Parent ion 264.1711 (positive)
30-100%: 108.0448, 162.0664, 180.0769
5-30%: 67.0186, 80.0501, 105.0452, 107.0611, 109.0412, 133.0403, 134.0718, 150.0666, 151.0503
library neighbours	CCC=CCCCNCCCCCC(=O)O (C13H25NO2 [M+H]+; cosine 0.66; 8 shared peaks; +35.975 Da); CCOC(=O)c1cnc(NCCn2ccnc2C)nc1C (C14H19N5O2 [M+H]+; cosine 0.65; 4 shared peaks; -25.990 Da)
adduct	[M+H]+
formula	C14H21N3O2
fragments	180.0769 C8H10N3O2+; 162.0664 C8H8N3O+; 150.0666 C7H8N3O+; 133.0403 C7H5N2O+; 107.0611 C6H7N2+
rdbe	6
groups	ester; pyrrolidine; pyrimidine
smiles	CCOC(=O)c1c(C)nc(N2CCC(C)C2)nc1C
name	ethyl 4,6-dimethyl-2-(3-methylpyrrolidin-1-yl)pyrimidine-5-carboxylate
instrument	Bruker timsTOF Pro 2
collision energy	60 eV
ccs	165.3
